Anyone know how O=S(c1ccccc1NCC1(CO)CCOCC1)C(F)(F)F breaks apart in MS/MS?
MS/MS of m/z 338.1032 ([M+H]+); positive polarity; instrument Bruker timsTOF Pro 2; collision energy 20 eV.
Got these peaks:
# Major [above 30% of base peak]
269.1085, 338.1034
# Moderate [5-30%]
129.0915, 251.0979, 153.0245, 154.0325
# Minor [below 5%]
210.0202, 320.0926
CCS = 166.8
